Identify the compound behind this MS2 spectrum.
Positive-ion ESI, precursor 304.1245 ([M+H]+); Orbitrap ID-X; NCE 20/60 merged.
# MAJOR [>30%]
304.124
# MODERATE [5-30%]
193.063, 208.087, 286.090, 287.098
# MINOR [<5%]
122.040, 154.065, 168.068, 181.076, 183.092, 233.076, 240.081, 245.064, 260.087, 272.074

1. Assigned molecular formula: C19H14FN3
2. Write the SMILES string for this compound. Cc1ccc(-c2cc(-c3ccc(F)cc3)nc(N)c2C#N)cc1
